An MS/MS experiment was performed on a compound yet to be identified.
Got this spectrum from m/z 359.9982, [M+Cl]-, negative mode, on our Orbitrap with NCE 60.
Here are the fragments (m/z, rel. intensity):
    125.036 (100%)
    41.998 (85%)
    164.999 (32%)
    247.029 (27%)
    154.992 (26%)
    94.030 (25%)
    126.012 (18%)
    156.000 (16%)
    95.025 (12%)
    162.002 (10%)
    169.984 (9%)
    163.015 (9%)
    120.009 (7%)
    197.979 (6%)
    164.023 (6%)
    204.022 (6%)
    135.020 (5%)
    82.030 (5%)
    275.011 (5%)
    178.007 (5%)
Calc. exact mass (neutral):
325.0288
Which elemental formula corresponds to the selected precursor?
C13H12Cl2N3O3S-
Formula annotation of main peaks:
154.992 C5H3N2O2S-; 125.036 C5H5N2O2-; 41.998 CNO-
Propose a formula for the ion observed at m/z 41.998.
CNO-
The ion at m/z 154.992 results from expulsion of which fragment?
C8H9Cl2NO
Which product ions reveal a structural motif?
41.998 = cyanate
Give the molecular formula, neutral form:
C13H12ClN3O3S
Unsaturation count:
9
Structural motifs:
amide, thioether, benzene ring, pyrimidine, aryl chloride
Elucidated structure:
O=c1cc(CSCC(=O)Nc2ccc(Cl)cc2)[nH]c(=O)[nH]1
